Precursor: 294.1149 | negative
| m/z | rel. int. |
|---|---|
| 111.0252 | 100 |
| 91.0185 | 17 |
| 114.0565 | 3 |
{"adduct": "[M-H]-", "formula": "C15H18FNO4", "fragments": "111.0252 C6H4FO-; 91.0185 C6H3O-", "groups": "carboxylic acid, amide, benzene ring, pyrrolidine, aryl fluoride", "smiles": "O=C(O)C1CCN(C(=O)CCCOc2ccc(F)cc2)C1", "instrument": "Bruker timsTOF Pro 2", "collision_energy": "60 eV", "ccs": "168.3"}
